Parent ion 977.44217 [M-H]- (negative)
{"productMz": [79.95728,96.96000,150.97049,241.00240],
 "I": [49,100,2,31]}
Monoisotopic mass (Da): 978.4494. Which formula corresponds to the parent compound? C46H74O20S. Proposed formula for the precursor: C46H73O20S-. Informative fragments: 96.96000 = hydrogen sulfate; 79.95728 = SO3 radical anion. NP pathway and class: Terpenoids; Triterpenoids. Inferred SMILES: CC(C)=CC1COC23CC4(CO2)C(CCC2C5(C)CCC(OC6OCC(O)C(OC7OC(COS(=O)(=O)O)C(O)C(O)C7O)C6OC6OC(CO)C(O)C6O)C(C)(C)C5CCC24C)C3C1(C)O. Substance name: Bacopaside I. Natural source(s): Bacopa monnieri, Bacopa crenata. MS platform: Orbitrap ID-X, MSn scans merged into one pseudo-MS2. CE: NCE 20/40/60 merged.
